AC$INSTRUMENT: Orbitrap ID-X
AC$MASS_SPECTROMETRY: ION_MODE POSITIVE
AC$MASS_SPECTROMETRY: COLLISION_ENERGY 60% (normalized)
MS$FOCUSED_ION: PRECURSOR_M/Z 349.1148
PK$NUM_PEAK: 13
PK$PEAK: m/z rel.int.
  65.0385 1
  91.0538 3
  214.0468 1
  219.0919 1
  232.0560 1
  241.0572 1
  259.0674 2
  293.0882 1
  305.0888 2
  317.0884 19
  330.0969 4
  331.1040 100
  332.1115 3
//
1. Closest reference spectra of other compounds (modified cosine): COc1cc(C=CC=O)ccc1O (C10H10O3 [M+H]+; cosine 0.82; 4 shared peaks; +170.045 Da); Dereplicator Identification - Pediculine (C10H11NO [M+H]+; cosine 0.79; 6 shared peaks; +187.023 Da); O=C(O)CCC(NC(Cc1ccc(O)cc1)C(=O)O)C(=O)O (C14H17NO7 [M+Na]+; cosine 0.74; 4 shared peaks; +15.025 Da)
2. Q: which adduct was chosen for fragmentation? [M+H]+
3. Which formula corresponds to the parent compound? C21H14F2N2O
4. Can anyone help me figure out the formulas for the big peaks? 332.1115 C21H14F2N2+, 331.1040 C21H13F2N2+, 330.0969 C21H12F2N2+, 317.0884 C20H11F2N2+
5. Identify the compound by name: p38 MAPK-IN-1
6. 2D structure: Cc1ccccc1-c1c2nccc(-c3ccc(F)cc3F)c2cc[n+]1[O-]
